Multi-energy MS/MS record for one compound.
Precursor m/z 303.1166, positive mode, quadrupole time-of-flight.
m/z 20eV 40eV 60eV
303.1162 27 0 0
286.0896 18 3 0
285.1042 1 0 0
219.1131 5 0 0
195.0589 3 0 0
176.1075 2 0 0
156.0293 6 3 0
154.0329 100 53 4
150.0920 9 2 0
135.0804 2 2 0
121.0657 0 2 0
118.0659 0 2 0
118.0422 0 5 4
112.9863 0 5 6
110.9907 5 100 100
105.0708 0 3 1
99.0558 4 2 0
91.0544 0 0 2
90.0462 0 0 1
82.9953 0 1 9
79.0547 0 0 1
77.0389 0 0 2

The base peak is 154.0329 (C7H8NOS+) when the collision energy is low and 110.9907 (C5H3OS+) when it is high.
adduct	[M+H]+
fragments	286.0896 C16H16NO2S+; 154.0329 C7H8NOS+; 110.9907 C5H3OS+
formula	C16H18N2O2S
smiles	COc1ccccc1C1CN(C(=O)c2cccs2)CCN1
